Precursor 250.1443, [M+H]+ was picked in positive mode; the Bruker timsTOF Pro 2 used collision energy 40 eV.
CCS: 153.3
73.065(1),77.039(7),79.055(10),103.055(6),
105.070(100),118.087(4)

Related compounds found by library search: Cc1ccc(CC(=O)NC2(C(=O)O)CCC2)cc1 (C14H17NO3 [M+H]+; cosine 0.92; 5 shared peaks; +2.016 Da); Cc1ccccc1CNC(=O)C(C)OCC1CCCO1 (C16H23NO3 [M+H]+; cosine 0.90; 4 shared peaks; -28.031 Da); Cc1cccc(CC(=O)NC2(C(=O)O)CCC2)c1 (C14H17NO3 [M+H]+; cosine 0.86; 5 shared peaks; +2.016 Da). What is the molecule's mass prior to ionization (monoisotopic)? 249.1365. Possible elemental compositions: C14H19NO3 (+2.1 ppm), C12H21F2NS (+3.0 ppm), C9H20ClN5O (+5.6 ppm), C12H16FN5 (-7.8 ppm); 8 CHNOPSFCl formulas within 10 ppm. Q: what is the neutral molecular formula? C14H19NO3. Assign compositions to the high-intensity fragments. 105.070 C8H9+; 79.055 C6H7+; 77.039 C6H5+. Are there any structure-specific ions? 77.039 = phenyl. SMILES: COC(=O)C(C)(C)NC(=O)Cc1ccccc1C. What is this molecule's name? methyl 2-methyl-2-[2-(2-methylphenyl)acetamido]propanoate.
